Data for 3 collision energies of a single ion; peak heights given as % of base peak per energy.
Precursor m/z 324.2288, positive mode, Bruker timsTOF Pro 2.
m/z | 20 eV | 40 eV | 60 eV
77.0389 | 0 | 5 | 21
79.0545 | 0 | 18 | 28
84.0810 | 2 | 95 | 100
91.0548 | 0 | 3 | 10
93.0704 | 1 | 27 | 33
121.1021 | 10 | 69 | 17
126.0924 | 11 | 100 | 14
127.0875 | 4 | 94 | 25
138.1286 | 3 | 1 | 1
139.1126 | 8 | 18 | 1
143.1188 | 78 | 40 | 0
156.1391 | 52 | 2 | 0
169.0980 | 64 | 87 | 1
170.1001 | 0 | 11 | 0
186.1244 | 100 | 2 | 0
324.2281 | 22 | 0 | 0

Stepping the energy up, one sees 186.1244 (C8H16N3O2+) lose its lead to 84.0810 (C5H10N+).
What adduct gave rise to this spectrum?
[M+H]+
Fragment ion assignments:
186.1244 C8H16N3O2+, 169.0980 C8H13N2O2+, 156.1391 C9H18NO+, 143.1188 C7H15N2O+, 139.1126 C9H15O+, 127.0875 C6H11N2O+, 126.0924 C7H12NO+, 121.1021 C9H13+
Which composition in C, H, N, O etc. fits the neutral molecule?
C17H29N3O3
SMILES:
CC(=O)N1CCC(NC(=O)NC2(CO)CC3CCC2CC3)CC1
Can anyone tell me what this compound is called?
3-(1-acetylpiperidin-4-yl)-1-[2-(hydroxymethyl)bicyclo[2.2.2]octan-2-yl]urea
